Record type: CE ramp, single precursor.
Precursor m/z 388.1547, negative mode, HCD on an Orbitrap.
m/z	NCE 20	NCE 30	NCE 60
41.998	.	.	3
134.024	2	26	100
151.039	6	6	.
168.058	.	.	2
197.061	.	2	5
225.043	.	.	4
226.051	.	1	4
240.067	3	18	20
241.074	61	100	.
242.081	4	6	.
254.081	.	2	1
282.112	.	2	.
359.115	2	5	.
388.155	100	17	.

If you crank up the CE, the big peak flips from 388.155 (C24H22NO4-) to 134.024 (C7H4NO2-).
Q: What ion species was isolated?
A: [M-H]-
Q: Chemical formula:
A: C24H23NO4
Q: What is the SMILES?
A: CCC(Oc1cccc(NC(=O)c2cccc(OC)c2)c1)C(=O)c1ccccc1
